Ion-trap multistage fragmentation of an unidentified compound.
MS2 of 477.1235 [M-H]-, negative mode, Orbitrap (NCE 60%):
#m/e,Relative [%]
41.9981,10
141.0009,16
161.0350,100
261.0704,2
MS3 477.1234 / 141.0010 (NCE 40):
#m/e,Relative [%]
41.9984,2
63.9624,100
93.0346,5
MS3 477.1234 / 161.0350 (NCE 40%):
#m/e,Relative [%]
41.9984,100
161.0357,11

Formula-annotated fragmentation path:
C24H21N4O5S-, minus C18H16N4O3 gives C6H5O2S-
{"formula": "C24H22N4O5S", "smiles": "c12ccccc1c(=O)[nH]c(=O)n2CCC(=O)Nc1ccc(C)c(NS(=O)(=O)c2ccccc2)c1"}
